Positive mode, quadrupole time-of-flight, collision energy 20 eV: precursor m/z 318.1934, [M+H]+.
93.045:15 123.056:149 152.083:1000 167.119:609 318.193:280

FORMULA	C16H23N5O2
FRAGMENTS	167.119 C9H15N2O+; 152.083 C7H10N3O+; 123.056 C6H7N2O+
SMILES	C(NCC1CCCOC1c1ccnn1C)c1nccnc1OC
